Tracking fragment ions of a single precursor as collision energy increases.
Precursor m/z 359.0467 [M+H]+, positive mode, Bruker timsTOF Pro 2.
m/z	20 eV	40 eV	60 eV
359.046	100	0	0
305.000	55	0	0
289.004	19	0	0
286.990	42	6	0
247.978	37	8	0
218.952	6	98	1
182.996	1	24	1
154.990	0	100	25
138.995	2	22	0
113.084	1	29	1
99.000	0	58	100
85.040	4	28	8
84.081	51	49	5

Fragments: 305.000 C10H10ClN2O5S+; 289.004 C10H10ClN2O4S+; 286.990 C10H8ClN2O4S+; 247.978 C8H7ClNO4S+; 218.952 C7H4ClO4S+; 154.990 C7H4ClO2+; 138.995 C7H4ClO+; 113.084 C6H11NO+
Formula: C14H15ClN2O5S
Smiles: O=C(O)c1ccc(S(=O)(=O)N2CC(=O)N(CC3CC3)C2)c(Cl)c1
Name: 3-chloro-4-{[3-(cyclopropylmethyl)-4-oxoimidazolidin-1-yl]sulfonyl}benzoic acid
